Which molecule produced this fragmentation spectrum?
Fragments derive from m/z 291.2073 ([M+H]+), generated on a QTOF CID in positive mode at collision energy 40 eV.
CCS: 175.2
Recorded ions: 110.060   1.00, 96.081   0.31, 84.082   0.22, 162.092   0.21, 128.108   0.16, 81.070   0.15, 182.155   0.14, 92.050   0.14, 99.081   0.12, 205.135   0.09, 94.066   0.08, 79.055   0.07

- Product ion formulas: 110.060 C6H8NO+, 96.081 C6H10N+, 84.082 C5H10N+
- Which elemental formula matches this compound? C17H26N2O2
- Proposed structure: Cc1cccc(OC2CCN(C3CCOCC3C)CC2)n1
